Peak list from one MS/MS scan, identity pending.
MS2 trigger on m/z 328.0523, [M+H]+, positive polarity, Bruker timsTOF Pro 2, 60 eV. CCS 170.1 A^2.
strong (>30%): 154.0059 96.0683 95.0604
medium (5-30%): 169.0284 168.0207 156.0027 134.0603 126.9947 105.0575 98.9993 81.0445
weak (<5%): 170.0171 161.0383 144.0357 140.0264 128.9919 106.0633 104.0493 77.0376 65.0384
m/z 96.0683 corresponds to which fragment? C5H8N2+
From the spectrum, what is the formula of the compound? C13H14ClN3O3S
Structure, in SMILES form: Cc1n[nH]c(C)c1S(=O)(=O)N1CCOc2ccc(Cl)cc21
